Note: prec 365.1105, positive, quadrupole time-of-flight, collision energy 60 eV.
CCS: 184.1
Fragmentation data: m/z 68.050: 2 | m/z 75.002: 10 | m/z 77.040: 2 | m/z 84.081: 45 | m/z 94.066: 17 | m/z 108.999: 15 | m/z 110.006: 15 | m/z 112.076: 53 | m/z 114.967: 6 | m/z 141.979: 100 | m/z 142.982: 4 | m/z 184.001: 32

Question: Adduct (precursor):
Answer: [M+H]+
Question: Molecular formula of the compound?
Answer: C16H20N4O2S2
Question: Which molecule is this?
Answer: 1-(2-methylpropanoyl)-N-[3-(thiophen-2-yl)-1,2,4-thiadiazol-5-yl]piperidine-4-carboxamide
Question: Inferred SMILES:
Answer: CC(C)C(=O)N1CCC(C(=O)Nc2nc(-c3cccs3)ns2)CC1
